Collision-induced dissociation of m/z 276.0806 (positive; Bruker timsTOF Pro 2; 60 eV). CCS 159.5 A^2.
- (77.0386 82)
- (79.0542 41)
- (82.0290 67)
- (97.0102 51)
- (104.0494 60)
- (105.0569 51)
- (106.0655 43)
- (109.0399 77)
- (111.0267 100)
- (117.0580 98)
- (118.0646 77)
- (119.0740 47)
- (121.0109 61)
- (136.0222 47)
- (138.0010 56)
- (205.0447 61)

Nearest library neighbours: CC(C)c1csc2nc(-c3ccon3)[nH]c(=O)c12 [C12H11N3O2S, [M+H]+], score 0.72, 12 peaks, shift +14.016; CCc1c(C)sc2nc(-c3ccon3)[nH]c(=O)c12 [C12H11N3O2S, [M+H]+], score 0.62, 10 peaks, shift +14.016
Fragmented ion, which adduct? [M+H]+
Candidate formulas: C21H9N (-0.6 ppm), C13H13N3O2S (+1.7 ppm), C7H13ClF3N5O (-10.0 ppm); 35 CHNOPSFCl formulas within 10 ppm
Top-ranked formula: C13H13N3O2S
Major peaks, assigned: 205.0447 C10H9N2OS+, 82.0290 C4H4NO+
Does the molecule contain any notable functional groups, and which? thiophene; pyrimidine
Enter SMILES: CC(C)c1csc2nc(Cc3ccon3)[nH]c(=O)c12
Molecule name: 2-[(1,2-oxazol-3-yl)methyl]-5-(propan-2-yl)-3H,4H-thieno[2,3-d]pyrimidin-4-one
